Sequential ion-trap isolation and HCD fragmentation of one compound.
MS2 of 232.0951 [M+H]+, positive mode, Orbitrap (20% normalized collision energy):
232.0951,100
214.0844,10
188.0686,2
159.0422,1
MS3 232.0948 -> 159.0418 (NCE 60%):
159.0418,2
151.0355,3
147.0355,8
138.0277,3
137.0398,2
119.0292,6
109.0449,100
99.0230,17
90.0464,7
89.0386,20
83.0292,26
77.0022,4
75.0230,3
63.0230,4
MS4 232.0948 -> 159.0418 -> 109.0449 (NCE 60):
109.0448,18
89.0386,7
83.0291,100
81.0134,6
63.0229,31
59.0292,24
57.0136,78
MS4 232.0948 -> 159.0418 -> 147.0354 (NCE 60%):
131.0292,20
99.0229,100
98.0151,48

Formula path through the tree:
C11H13F3NO+ -(C3H7NO)-> C8H6F3+ -(CF2)-> C7H6F+
formula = C11H12F3NO
name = Flumexadol
smiles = FC(F)(F)c1cccc(C2CNCCO2)c1
